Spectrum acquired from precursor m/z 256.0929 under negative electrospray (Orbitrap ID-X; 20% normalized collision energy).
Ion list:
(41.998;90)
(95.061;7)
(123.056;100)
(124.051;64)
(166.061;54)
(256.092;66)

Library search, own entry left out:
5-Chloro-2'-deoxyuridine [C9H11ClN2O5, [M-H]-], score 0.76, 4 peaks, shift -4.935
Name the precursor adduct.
[M-H]-
Formulas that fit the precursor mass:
C10H18ClF2NO2 (+3.0 ppm), C10H15N3O5 (-3.9 ppm), C6H11F4N7 (-4.0 ppm); 7 CHNOPSFCl formulas within 5 ppm
Deduce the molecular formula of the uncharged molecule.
C10H15N3O5
Give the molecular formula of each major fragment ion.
166.061 C7H8N3O2-, 124.051 C5H6N3O-, 123.056 C6H7N2O-, 95.061 C5H7N2-, 41.998 CNO-
Give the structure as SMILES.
Cc1cn(C2OC(CO)C(O)C2O)c(=O)nc1N
Proposed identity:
5-Methylcytidine
